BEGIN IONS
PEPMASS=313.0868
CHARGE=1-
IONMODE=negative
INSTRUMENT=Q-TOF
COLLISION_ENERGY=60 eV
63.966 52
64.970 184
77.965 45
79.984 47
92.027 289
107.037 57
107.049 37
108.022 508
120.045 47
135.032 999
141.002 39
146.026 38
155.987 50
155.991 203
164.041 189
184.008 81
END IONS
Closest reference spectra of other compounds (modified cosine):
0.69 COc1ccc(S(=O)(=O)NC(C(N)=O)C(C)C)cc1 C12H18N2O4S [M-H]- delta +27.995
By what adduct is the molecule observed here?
[M-H]-
Candidate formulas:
C13H18N2O5S (+1.4 ppm), C10H16F6O4 (-3.8 ppm), C8H19ClN6O3S (+4.1 ppm), C15H16F2O5 (-8.0 ppm), C13H15FN2O6 (+8.5 ppm); 63 CHNOPSFCl formulas within 10 ppm
Elemental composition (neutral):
C13H18N2O5S
Present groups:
amide; methoxy; sulfonamide; benzene ring
Structure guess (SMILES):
COc1ccc(S(=O)(=O)NCC2CCOC2)cc1C(N)=O
